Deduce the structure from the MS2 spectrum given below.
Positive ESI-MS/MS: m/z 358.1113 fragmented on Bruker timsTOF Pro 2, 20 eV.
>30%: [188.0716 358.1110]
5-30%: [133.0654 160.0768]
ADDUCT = [M+H]+
FORMULA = C19H19NO4S
SMILES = COc1ccc(-c2nc(CS(=O)(=O)c3ccc(C)cc3C)co2)cc1
